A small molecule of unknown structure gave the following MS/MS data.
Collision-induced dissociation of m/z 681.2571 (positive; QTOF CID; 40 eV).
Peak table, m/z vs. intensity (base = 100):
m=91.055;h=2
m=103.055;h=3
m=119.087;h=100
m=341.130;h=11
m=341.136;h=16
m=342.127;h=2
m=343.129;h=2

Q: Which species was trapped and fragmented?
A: [2M+H]+
Q: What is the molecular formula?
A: C19H20N2O2S
Q: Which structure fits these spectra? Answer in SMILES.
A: COc1ccc(Cc2nnc(SCc3cc(C)ccc3C)o2)cc1
